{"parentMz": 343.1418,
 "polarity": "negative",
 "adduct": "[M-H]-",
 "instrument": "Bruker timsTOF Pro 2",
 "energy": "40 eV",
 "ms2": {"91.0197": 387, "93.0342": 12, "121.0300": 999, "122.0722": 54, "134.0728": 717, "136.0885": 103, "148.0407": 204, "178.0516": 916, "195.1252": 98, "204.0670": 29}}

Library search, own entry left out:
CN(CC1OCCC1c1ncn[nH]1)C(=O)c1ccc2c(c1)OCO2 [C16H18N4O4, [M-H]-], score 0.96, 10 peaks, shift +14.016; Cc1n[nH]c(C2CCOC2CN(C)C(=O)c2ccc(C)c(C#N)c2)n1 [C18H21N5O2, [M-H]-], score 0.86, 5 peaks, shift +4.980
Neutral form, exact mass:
344.1485
What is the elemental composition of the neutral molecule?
C17H20N4O4
Elemental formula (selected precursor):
C17H19N4O4-
Ring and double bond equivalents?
10
Connectivity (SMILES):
O1COc2ccc(C(=O)N(C)CC3OCCC3c3nc(C)n[nH]3)cc21
Identified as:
N-methyl-N-{[(2S,3S)-3-(3-methyl-1H-1,2,4-triazol-5-yl)oxolan-2-yl]methyl}-1,3-dioxaindane-5-carboxamide
